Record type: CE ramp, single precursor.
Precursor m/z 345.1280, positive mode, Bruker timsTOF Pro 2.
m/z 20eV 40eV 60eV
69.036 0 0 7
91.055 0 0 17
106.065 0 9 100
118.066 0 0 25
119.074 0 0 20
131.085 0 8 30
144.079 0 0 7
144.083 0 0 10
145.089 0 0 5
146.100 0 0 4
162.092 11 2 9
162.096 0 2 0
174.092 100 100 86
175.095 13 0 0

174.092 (C11H12NO+) is most intense at low collision energy but is overtaken by 106.065 (C7H8N+) at high collision energy.
adduct: [M+H]+
fragments: 174.092 C11H12NO+; 162.092 C10H12NO+; 131.085 C10H11+; 119.074 C8H9N+; 118.066 C8H8N+; 106.065 C7H8N+; 91.055 C7H7+
formula: C18H20N2O3S
smiles: S(CC(=O)NCc1ccc(N2CCCC2=O)cc1)c1ccoc1C
